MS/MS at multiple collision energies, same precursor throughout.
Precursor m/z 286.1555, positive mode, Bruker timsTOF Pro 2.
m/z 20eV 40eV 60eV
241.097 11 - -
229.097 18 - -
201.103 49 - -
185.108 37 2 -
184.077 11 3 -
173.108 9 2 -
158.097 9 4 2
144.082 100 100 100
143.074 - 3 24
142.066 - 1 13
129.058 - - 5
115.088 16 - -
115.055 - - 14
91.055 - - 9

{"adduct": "[M+H]+", "formula": "C16H19N3O2", "smiles": "CCN1CN(C(=O)Cc2c[nH]c3c(C)cccc23)CC1=O", "name": "3-ethyl-1-[2-(7-methyl-1H-indol-3-yl)acetyl]imidazolidin-4-one"}
